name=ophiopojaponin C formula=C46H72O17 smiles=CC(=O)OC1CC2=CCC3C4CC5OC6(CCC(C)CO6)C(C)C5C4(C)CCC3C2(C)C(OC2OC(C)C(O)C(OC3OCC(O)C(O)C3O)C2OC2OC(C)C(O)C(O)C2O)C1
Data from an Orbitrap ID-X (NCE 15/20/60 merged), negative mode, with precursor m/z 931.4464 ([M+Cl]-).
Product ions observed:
BIG PEAKS, 30-100% | 59.013 [C2H3O2-]	71.014 [C3H3O2-]	101.024 [C4H5O3-]	89.024 [C3H5O3-]	85.029 [C4H5O2-]	113.024 [C5H5O3-]	73.029 [C3H5O2-]
MID-SIZE PEAKS, 5-30% | 115.040 [C5H7O3-]	131.035 [C5H7O4-]	87.009 [C3H3O3-]	143.035 [C6H7O4-]
